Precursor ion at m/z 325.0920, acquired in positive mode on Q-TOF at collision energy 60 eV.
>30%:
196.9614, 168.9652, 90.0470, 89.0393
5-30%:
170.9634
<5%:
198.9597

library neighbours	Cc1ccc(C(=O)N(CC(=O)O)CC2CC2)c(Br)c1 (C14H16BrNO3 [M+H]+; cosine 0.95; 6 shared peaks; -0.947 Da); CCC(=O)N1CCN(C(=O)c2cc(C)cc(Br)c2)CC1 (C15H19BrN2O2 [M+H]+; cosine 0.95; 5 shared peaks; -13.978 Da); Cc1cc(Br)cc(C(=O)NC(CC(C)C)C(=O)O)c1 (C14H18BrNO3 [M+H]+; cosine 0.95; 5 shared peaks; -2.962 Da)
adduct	[M+H]+
formula	C15H21BrN2O
fragments	196.9614 C8H6BrO+; 168.9652 C7H6Br+; 90.0470 C7H6+; 89.0393 C7H5+
smiles	Cc1ccc(C(=O)N2CCNC(C(C)C)C2)c(Br)c1
